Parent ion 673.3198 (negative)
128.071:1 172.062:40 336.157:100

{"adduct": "[2M-H]-", "formula": "C16H23N3O5", "fragments": "336.157 C16H22N3O5-, 172.062 C7H10NO4-", "rdbe": "7", "groups": "carboxylic acid, amide", "smiles": "C1(C(=O)NCc2c(CC)c(CC)n[nH]c2=O)CC(C)C(C(=O)O)O1", "instrument": "Bruker timsTOF Pro 2", "collision_energy": "20/40/60 eV combined", "ccs": "239.2"}
